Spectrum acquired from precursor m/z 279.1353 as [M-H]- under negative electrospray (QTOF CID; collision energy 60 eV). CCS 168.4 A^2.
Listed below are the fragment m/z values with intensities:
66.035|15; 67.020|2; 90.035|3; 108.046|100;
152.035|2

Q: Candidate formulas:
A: C14H20N2O4 (+1.0 ppm), C7H17F5N6 (-3.2 ppm), C15H16N6 (-3.8 ppm), C9H21ClN6O2 (+4.0 ppm), C13H25ClO4 (-5.6 ppm); 18 CHNOPSFCl formulas within 10 ppm
Q: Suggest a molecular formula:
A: C14H20N2O4
Q: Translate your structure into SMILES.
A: Cc1ccc(C(=O)OC(C)C(=O)NC(C)(C)C)c(=O)[nH]1
